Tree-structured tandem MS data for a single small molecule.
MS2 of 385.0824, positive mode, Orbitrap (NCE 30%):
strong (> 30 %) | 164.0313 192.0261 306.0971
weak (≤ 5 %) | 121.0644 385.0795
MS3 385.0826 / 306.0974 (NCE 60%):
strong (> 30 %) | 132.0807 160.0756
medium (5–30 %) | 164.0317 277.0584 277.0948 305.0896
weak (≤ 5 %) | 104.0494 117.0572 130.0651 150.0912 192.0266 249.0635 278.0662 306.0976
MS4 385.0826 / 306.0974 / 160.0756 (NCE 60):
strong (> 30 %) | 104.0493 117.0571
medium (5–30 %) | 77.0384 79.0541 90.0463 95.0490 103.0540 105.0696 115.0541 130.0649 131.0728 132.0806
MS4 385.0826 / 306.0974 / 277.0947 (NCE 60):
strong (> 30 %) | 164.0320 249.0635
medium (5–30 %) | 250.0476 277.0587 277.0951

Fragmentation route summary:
C17H16F3N2O3S+, minus CH3O2S gives C16H13F3N2O+, minus C6H3F3N gives C10H10NO+
C17H16F3N2O3S+, minus CH3O2S gives C16H13F3N2O+, minus CHO gives C15H12F3N2+
1. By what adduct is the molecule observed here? [M+H]+
2. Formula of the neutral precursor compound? C17H15F3N2O3S
3. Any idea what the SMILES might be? CS(=O)(=O)c1ccc2c(c1)N(C(=O)c1ccc(C(F)(F)F)cn1)CCC2
